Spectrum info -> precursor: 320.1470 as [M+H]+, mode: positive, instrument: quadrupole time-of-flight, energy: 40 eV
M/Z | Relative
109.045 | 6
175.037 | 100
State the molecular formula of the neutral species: C15H20F3NO3
MS2 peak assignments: 175.037 C8H6F3O+
Structure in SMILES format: CN(Cc1ccc(OC(F)(F)F)cc1)CC1(O)CCOCC1
